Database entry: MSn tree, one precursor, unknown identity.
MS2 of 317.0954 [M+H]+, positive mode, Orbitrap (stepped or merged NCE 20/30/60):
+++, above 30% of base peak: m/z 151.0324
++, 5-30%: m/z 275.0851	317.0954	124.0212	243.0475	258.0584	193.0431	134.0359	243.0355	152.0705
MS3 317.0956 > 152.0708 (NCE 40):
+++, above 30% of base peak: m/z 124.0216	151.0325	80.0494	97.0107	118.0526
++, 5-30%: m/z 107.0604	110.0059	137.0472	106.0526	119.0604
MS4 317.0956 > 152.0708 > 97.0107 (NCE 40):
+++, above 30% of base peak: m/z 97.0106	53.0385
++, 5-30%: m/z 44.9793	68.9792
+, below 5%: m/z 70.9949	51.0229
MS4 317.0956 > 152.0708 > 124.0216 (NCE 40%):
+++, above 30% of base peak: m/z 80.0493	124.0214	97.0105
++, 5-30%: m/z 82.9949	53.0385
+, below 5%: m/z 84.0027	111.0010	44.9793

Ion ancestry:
C16H17N2O3S+ -(C8H7NOS)-> C8H10NO2+
formula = C16H16N2O3S
smiles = c1cc(C2CC(c3ccsc3)=NN2C(C)=O)cc(O)c1OC
